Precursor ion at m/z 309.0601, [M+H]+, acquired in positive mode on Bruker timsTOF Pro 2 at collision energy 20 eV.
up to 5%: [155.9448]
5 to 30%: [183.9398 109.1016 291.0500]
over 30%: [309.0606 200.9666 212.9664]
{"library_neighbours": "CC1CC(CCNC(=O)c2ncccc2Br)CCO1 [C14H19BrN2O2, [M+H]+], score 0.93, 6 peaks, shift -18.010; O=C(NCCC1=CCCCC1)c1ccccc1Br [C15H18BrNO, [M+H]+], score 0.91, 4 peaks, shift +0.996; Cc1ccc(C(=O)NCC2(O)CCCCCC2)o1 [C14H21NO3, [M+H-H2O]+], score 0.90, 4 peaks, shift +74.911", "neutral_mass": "308.0524", "formula": "C14H17BrN2O", "fragments": "212.9664 C7H6BrN2O+, 200.9666 C6H6BrN2O+, 183.9398 C6H3BrNO+", "smiles": "O=C(c1ncccc1Br)N1CCCC12CCCC2", "name": "1-(3-bromopyridine-2-carbonyl)-1-azaspiro[4.4]nonane"}
